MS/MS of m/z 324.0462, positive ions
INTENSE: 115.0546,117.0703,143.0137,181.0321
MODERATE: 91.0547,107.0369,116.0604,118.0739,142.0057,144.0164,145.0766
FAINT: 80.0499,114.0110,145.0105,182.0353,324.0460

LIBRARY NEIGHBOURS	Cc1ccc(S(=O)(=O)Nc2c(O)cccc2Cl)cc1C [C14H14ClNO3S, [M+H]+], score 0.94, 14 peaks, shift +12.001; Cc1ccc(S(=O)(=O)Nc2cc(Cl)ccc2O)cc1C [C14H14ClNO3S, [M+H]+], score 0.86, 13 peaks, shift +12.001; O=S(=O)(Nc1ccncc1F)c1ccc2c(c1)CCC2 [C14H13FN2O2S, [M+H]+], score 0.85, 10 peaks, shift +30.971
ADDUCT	[M+H]+
FORMULA	C15H14ClNO3S
FRAGMENTS	181.0321 C9H9O2S+; 142.0057 C6H5ClNO+; 117.0703 C9H9+; 115.0546 C9H7+; 114.0110 C5H5ClN+; 107.0369 C6H5NO+; 91.0547 C7H7+
DIAGNOSTIC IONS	91.0547 = benzyl/tropylium
NAME	N-(2-chloro-6-hydroxyphenyl)-2,3-dihydro-1H-indene-5-sulfonamide
SMILES	O=S(=O)(Nc1c(O)cccc1Cl)c1ccc2c(c1)CCC2
INSTRUMENT	Bruker timsTOF Pro 2
COLLISION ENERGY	20/40/60 eV combined
CCS	174.1
